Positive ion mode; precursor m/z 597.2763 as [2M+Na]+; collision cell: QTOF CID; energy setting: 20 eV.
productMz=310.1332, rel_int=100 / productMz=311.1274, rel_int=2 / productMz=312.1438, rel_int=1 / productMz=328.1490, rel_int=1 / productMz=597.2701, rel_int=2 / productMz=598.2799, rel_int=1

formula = C16H18FN3O
precursor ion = C32H36F2N6NaO2+
